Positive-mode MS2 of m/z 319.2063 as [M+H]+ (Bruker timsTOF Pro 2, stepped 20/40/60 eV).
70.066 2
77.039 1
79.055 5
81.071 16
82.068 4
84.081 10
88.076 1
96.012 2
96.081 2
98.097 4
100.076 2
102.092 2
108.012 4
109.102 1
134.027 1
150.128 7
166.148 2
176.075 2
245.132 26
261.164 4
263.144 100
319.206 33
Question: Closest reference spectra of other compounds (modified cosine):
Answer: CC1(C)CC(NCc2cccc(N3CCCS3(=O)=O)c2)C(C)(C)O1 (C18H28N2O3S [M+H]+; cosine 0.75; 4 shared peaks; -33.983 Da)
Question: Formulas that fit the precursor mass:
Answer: C10H25F3N6O2 (-0.3 ppm), C23H26O (+2.1 ppm), C15H30N2O3S (+4.1 ppm), C17H31ClO3 (+9.0 ppm); 15 CHNOPSFCl formulas within 10 ppm
Question: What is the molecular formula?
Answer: C15H30N2O3S
Question: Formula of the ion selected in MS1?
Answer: C15H31N2O3S+
Question: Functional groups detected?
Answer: secondary amine, sulfonamide
Question: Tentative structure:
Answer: CC1(C)CC(NCC2CCCC2NS(C)(=O)=O)C(C)(C)O1
